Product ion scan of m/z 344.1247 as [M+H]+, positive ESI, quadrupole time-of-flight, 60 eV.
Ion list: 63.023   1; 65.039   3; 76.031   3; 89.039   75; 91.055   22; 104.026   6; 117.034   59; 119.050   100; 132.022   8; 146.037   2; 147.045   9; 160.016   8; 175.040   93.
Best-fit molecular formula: C17H17N3O5. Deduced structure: COc1cccc2cc(C(=O)N3CCOCC3c3nnc(C)o3)oc12.
